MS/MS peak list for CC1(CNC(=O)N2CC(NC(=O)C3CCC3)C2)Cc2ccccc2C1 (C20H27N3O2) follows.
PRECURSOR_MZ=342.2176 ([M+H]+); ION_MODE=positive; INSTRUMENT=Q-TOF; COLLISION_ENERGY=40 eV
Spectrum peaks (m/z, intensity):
mz 155.118 rel 100,
mz 181.098 rel 91,
mz 153.066 rel 47,
mz 145.102 rel 37,
mz 74.061 rel 24,
mz 127.087 rel 19,
mz 117.069 rel 13,
mz 82.066 rel 10,
mz 143.086 rel 8,
mz 261.161 rel 7,
mz 99.056 rel 7,
mz 138.092 rel 6,
mz 91.056 rel 4,
mz 100.076 rel 4,
mz 110.060 rel 4,
mz 105.070 rel 2,
mz 108.082 rel 2,
mz 100.040 rel 2,
mz 130.077 rel 2,
mz 73.076 rel 2
CCS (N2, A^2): 185.3
